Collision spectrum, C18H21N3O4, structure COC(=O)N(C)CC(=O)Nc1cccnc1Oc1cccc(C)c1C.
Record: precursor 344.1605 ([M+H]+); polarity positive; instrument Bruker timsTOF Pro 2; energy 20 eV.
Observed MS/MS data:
102.0554 100
130.0504 47
215.1180 5
312.1335 5
344.1610 41
Ion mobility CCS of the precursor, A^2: 182.2
